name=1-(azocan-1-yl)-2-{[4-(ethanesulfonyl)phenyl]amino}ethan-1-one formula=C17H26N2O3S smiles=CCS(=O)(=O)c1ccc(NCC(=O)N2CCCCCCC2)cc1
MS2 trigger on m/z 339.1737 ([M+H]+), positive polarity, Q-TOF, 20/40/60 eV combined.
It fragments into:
peaks = [(339.174, 60.6), (200.056, 5.9), (198.059, 100.0), (172.025, 2.0), (170.028, 33.3), (114.129, 47.5), (105.058, 59.9), (104.050, 6.3)]
Collision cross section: 189.7
